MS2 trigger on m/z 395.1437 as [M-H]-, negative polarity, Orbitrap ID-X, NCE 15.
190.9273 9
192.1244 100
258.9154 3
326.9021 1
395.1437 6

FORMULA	C17H19F3N6O2
SMILES	CN1CCN(c2cc(NC(=O)Nc3ccc(OC(F)(F)F)cc3)ncn2)CC1
